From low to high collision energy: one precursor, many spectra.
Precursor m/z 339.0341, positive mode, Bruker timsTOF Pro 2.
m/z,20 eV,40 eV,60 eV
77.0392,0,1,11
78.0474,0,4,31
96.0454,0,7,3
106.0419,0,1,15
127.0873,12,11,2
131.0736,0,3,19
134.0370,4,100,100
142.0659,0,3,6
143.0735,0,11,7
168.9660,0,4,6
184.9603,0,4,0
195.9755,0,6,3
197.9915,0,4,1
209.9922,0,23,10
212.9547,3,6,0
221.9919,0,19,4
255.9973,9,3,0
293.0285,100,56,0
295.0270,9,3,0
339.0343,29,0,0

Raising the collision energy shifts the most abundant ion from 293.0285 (C13H14BrN2O+) to 134.0370 (C8H6O2+).
- Which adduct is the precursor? [M+H]+
- Fragment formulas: 293.0285 C13H14BrN2O+, 221.9919 C10H9BrN+, 209.9922 C9H9BrN+, 143.0735 C10H9N+, 134.0370 C8H6O2+, 131.0736 C9H9N+, 127.0873 C6H11N2O+, 106.0419 C7H6O+
- What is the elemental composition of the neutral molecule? C14H15BrN2O3
- Structural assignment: Cc1conc1CN(C)C(C(=O)O)c1cccc(Br)c1
